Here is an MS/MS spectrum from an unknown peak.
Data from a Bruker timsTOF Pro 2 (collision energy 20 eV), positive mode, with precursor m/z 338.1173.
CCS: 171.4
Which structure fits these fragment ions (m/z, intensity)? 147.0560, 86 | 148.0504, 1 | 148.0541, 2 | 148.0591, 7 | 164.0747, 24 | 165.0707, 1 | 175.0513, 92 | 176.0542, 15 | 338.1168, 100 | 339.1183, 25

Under [M+H]+, neutral M equals 338.1173 - 1.0073 = 337.1100 Da.
Mass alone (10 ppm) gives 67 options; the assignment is C15H19N3O4S, error +1.2 ppm, RDBE 8.
Peak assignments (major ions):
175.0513 C9H7N2O2+, loss of C6H13NO2S
164.0747 C6H14NO2S+, loss of C9H6N2O2
147.0560 C8H7N2O+, loss of C7H13NO3S
Record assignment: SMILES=CC1CCN(C(=O)Cn2c(=O)[nH]c3ccccc32)CCS1(=O)=O; formula=C15H19N3O4S
